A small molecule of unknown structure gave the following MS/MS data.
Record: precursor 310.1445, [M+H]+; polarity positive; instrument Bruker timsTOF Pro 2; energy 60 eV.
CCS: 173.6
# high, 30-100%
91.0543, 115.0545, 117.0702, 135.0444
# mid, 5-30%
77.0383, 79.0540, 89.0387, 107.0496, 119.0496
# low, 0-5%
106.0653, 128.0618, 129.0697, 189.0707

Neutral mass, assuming [M+H]+: 310.1445 - 1.0073 = 309.1372 Da.
Mass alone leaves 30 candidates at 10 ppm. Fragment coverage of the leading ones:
C12H19N7OS +0.1 ppm, 99%
C19H19NO3 +2.4 ppm, 100%
C13H20N5O2P +5.7 ppm, 100%
C12H16FN7O2 +7.4 ppm, 100%
Coverage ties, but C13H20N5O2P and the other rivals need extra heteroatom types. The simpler C19H19NO3 is right (+2.4 ppm; RDBE 11).
Diagnostic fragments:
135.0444 C8H7O2+, loss of C11H13NO
117.0702 C9H9+, loss of C10H11NO3
115.0545 C9H7+, loss of C10H13NO3
107.0496 C7H7O+, loss of C12H13NO2
91.0543 C7H7+, loss of C12H13NO3; benzyl/tropylium
79.0540 C6H7+, loss of C13H13NO3
77.0383 C6H5+, loss of C13H15NO3; phenyl
In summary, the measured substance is O=C(CC1CCc2ccccc21)NCc1cccc(C(=O)O)c1, of composition C19H19NO3.
